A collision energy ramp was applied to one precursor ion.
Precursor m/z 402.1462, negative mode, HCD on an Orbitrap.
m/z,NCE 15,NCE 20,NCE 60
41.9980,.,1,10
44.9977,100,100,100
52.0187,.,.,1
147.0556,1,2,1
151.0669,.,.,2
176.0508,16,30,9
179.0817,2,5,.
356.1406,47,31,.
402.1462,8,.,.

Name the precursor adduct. [M+HCOO]-. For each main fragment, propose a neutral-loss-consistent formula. 356.1406 C19H19FN3O3-; 41.9980 CNO-. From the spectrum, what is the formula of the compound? C19H20FN3O3. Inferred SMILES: COc1ccccc1CNC(=O)NC1CC(=O)N(c2cccc(F)c2)C1.
